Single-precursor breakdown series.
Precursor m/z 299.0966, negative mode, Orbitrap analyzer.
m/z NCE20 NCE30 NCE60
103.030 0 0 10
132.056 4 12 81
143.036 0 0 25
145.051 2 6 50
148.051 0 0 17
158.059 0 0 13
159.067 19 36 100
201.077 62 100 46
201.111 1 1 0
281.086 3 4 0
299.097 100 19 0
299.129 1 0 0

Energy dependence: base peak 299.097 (C15H15N4OS-) at low CE -> 159.067 (C8H7N4-) at high CE.
Q: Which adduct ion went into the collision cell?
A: [M-H]-
Q: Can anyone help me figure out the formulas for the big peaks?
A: 201.077 C10H9N4O-, 159.067 C8H7N4-, 158.059 C8H6N4-, 145.051 C7H5N4-, 143.036 C7H3N4-, 132.056 C7H6N3-
Q: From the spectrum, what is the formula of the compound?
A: C15H16N4OS
Q: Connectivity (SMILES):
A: CC(O)(CNc1ncnc2cnccc12)Cc1ccsc1
